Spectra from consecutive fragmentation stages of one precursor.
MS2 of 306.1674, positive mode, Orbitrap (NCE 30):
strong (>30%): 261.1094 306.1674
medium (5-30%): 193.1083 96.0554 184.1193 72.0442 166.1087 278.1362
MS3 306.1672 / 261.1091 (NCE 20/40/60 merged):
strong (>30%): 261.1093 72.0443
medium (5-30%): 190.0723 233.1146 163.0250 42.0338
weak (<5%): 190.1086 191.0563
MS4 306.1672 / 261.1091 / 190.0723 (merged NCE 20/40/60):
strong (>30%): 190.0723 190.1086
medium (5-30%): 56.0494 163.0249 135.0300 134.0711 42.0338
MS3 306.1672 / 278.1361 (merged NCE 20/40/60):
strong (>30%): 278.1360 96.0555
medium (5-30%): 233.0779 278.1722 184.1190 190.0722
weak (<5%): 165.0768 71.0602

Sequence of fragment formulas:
C13H20N7O2+, minus C2H7N gives C11H13N6O2+, minus C3H5NO gives C8H8N5O+
C13H20N7O2+, minus C2H4 gives C11H16N7O2+
Adduct	[M+H]+
Formula	C13H19N7O2
Smiles	CN(C)c1nc(Oc2ccc(OCC)nn2)nc(N(C)C)n1
